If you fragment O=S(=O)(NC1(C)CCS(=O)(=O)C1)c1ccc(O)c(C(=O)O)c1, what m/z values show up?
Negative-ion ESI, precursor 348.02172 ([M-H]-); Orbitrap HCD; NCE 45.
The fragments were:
63.96196 216 O2S-
77.96504 275 NO2S-
77.97758 208 CH2O2S-
78.98542 231 CH3O2S-
79.95685 202 O3S-
93.03408 999 C6H5O-
107.03716 27
108.02127 117 C6H4O2-
119.00416 100 C3H5NO2S-
155.98812 79 C6H4O3S-
210.99727 99 C5H9NO4S2-
304.03143 46 C11H14NO5S2-
